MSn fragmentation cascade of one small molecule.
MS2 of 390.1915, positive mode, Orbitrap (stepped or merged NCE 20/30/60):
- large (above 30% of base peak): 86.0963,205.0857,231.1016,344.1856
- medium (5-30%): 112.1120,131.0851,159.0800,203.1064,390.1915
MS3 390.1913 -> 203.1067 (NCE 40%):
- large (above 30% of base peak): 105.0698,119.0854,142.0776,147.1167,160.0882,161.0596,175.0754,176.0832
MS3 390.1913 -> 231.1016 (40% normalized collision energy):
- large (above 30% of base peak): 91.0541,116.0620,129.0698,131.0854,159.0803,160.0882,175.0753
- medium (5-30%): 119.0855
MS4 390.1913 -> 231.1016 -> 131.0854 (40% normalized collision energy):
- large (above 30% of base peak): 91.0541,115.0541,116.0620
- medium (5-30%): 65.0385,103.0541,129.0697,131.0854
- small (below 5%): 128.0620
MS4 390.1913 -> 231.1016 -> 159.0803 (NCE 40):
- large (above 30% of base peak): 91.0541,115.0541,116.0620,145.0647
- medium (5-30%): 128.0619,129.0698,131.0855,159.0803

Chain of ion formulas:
C21H28NO6+ -(C8H13NO4)-> C13H15O2+
C21H28NO6+ -(C7H13NO3)-> C14H15O3+ -(C4H4O3)-> C10H11+
C21H28NO6+ -(C7H13NO3)-> C14H15O3+ -(C3H4O2)-> C11H11O+
adduct	[M+H]+
formula	C21H27NO6
smiles	Cc1c(C)c2ccc(OC(C)C(=O)NC(CC(C)C)C(=O)O)c(C)c2oc1=O
